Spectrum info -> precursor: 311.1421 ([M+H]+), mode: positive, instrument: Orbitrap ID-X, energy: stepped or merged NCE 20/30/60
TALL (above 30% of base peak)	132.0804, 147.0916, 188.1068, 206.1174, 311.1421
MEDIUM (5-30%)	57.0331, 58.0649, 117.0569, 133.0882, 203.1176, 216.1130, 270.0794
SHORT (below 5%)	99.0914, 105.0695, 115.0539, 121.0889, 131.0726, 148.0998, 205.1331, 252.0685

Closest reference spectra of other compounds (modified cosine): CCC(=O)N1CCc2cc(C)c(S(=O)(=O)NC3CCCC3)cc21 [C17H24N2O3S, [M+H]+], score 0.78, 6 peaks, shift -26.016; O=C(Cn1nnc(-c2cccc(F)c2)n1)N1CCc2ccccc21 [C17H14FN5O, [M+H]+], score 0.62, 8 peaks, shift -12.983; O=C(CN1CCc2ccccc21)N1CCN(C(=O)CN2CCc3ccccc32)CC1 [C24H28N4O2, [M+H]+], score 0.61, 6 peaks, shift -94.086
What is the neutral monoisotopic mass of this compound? 310.1351
What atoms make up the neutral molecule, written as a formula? C15H22N2O3S
Loss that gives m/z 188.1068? C3H9NO2S
IHD? 6
Putative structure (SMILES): CCCNS(=O)(=O)c1cc2c(cc1C)CCN2C(=O)CC
What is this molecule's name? 5-METHYL-1-PROPANOYL-N-PROPYL-2,3-DIHYDRO-1H-INDOLE-6-SULFONAMIDE
